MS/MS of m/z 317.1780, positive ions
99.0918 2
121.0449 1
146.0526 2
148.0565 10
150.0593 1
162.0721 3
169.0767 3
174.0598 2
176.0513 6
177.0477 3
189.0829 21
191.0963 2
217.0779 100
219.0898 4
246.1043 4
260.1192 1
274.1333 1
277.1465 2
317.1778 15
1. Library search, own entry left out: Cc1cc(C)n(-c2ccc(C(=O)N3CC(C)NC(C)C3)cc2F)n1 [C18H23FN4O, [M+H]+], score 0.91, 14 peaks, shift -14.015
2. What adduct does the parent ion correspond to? [M+H]+
3. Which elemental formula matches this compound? C17H21FN4O
4. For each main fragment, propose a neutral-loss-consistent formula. 246.1043 C13H13FN3O+; 217.0779 C12H10FN2O+; 189.0829 C11H10FN2+; 176.0513 C10H7FNO+; 148.0565 C9H7FN+
5. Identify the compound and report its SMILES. Cc1cc(C)n(-c2ccc(C(=O)N3CCNC(C)C3)cc2F)n1
6. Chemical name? 1-[4-(3,5-dimethyl-1H-pyrazol-1-yl)-3-fluorobenzoyl]-3-methylpiperazine
7. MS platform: Bruker timsTOF Pro 2
8. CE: 40 eV
9. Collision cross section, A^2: 182.0
